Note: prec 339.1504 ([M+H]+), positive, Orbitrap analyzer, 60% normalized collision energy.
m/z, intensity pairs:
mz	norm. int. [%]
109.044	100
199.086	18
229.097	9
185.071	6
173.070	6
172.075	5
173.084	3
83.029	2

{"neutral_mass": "338.1431", "precursor_ion": "C20H20FN2O2+", "fragments": "229.097 C13H13N2O2+, 199.086 C12H11N2O+, 109.044 C7H6F+", "diagnostic_ions": "109.044 = fluorobenzyl", "formula": "C20H19FN2O2", "rdbe": "12", "groups": "aniline nitrogen, benzene ring, pyridine, morpholine, aryl fluoride", "smiles": "Fc1ccc(COc2cccc3ccc(N4CCOCC4)nc23)cc1"}
